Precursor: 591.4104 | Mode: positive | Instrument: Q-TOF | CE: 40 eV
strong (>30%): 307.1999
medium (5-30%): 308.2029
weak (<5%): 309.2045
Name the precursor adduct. [2M+Na]+. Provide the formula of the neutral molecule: C15H28N2O3. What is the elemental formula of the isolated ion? C30H56N4NaO6+.
